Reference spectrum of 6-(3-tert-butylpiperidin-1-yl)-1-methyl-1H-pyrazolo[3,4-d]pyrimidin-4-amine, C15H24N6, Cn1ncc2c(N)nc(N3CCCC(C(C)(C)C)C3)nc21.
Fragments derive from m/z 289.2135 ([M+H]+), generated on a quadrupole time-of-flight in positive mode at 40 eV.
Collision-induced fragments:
69.070, 5 = C5H9+ | 83.086, 5 = C6H11+ | 123.067, 2 | 135.067, 2 = C6H7N4+ | 148.063, 15 = C6H6N5+ | 164.081, 4 = C6H8N6+ | 165.089, 30 = C6H9N6+ | 177.089, 100 = C7H9N6+ | 189.088, 4 = C8H9N6+ | 191.105, 6 = C8H11N6+ | 203.104, 10 = C9H11N6+ | 217.120, 10 = C10H13N6+ | 231.135, 20 = C11H15N6+ | 233.151, 9 = C11H17N6+ | 287.198, 15 | 289.214, 73 = C15H25N6+
CCS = 173.8
